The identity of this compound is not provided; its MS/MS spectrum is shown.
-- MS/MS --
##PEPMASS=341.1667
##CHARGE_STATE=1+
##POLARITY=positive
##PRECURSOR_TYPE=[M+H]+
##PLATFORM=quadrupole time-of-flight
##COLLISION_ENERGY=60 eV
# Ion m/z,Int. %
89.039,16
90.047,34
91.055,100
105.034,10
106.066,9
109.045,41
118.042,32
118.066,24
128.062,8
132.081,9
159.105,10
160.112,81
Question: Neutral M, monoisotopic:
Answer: 340.1587
Question: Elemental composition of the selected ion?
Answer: C20H22FN2O2+
Question: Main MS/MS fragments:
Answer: 160.112 C11H14N+, 109.045 C7H6F+, 91.055 C7H7+
Question: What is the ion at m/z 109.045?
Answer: C7H6F+
Question: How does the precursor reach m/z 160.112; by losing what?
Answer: C9H8FNO2
Question: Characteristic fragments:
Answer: 109.045 = fluorobenzyl; 105.034 = benzoyl; 91.055 = benzyl/tropylium
Question: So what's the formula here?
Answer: C20H21FN2O2
Question: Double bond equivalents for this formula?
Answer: 11
Question: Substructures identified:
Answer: amide; benzene ring; pyrrolidine; aryl fluoride
Question: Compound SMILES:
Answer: c1cc(C(=O)N2CCCC2)ccc1CNC(=O)Cc1ccccc1F
Question: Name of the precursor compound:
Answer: 2-(2-fluorophenyl)-N-{[4-(pyrrolidine-1-carbonyl)phenyl]methyl}acetamide
